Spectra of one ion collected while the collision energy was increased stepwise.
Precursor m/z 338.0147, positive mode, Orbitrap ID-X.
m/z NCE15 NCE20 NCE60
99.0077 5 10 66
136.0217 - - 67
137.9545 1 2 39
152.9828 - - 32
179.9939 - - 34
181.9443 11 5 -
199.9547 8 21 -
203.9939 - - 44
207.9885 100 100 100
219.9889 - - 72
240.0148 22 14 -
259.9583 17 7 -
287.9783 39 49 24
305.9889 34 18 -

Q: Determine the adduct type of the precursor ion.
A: [M+H]+
Q: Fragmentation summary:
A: 305.9889 C13H8NO4S2+; 287.9783 C13H6NO3S2+; 240.0148 C10H10NO2S2+; 219.9889 C10H6NOS2+; 207.9885 C9H6NOS2+; 203.9939 C10H6NS2+; 179.9939 C8H6NS2+; 99.0077 C4H3O3+
Q: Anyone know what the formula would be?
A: C14H11NO5S2
Q: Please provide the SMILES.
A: COC(=O)c1sc(-c2cccs2)cc1NC(=O)C=CC(=O)O
